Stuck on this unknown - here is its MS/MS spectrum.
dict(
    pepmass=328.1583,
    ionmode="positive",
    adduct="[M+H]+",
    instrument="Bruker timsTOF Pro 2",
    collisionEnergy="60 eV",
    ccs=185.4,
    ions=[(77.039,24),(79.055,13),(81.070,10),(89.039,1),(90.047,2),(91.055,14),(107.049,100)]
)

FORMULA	C16H25NO4S
SMILES	C1CCC(NCc2ccc(S(=O)(=O)CCO)cc2)C(OC)C1
